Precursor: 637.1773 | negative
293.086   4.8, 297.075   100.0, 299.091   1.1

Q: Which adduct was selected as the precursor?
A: [M+HCOO]-
Q: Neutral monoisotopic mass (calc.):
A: 592.1792
Q: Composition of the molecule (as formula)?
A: C28H32O14
Q: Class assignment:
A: Phenylpropanoids and polyketides > Isoflavonoids > Isoflavonoid O-glycosides
Q: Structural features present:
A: alcohol, methoxy, glycoside, benzene ring
Q: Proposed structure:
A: COc1ccc(-c2coc3cc(OC4OC(COC5OCC(O)(CO)C5O)C(O)C(O)C4O)c(OC)cc3c2=O)cc1
Q: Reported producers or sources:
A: Glycosmis pentaphylla
Q: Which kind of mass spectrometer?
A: Orbitrap ID-X
Q: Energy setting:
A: NCE 20%
